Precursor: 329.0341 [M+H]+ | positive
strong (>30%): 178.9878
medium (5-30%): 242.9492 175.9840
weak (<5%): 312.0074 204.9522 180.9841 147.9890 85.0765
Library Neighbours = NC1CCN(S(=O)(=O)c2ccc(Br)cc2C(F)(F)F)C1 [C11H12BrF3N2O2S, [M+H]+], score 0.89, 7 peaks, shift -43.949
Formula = C11H12ClF3N2O2S
Fragments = 242.9492 C7H3ClF3O2S+
Smiles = c1(S(=O)(=O)N2CCC(N)C2)ccc(Cl)cc1C(F)(F)F
Name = 1-[4-chloro-2-(trifluoromethyl)benzenesulfonyl]pyrrolidin-3-amine
Instrument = Bruker timsTOF Pro 2
Collision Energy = 40 eV
Ccs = 166.2
